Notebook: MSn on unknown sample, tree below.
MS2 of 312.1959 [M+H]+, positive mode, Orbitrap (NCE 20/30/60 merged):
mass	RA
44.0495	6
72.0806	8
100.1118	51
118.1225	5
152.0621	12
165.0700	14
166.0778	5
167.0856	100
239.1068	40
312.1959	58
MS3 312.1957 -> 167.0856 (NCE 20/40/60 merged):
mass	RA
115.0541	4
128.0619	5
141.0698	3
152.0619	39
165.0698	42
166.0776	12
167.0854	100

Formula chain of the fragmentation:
C20H26NO2+ -(C7H15NO2)-> C13H11+
Formula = C20H25NO2
Smiles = CCN(CC)CCOC(=O)C(c1ccccc1)c1ccccc1
Name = adiphenine
